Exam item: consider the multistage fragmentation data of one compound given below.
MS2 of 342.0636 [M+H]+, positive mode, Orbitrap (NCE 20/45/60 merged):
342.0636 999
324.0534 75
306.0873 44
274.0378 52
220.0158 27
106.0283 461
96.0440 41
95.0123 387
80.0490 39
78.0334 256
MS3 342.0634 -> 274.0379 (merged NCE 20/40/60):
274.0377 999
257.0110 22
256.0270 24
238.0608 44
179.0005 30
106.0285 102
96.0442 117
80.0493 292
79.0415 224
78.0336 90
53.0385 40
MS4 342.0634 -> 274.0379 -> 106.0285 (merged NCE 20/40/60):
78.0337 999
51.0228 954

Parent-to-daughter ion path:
C17H13ClN3O3+ -(C4H4O)-> C13H9ClN3O2+ -(C7H5ClN2O)-> C6H4NO+
Which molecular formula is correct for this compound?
C17H12ClN3O3
Compound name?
N-[3-chloro-4-(2-furoylamino)phenyl]nicotinamide
Tentative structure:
O=C(Nc1ccc(NC(=O)c2ccco2)c(Cl)c1)c1cccnc1
